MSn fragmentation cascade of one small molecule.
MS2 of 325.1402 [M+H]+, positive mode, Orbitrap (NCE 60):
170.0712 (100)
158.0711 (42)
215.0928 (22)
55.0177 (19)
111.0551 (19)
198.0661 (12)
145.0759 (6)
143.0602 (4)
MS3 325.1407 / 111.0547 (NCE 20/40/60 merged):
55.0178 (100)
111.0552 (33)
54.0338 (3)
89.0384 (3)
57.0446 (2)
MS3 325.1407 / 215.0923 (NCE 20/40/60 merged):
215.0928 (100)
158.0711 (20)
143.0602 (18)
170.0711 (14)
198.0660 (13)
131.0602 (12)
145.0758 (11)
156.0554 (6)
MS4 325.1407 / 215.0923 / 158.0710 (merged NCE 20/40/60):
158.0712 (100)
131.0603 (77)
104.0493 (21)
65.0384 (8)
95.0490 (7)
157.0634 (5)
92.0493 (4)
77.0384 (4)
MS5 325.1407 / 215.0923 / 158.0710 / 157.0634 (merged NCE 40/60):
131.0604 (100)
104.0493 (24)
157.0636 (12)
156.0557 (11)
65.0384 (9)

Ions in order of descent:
C16H17N6O2+, minus C11H10N4O gives C5H7N2O+
C16H17N6O2+, minus C5H6N2O gives C11H11N4O+, minus C2H3NO gives C9H8N3+, minus H gives C9H7N3+
Formula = C16H16N6O2
Smiles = Cc1noc(CCN2CC(O)=C(c3nc4ccccc4[nH]3)C2=N)n1
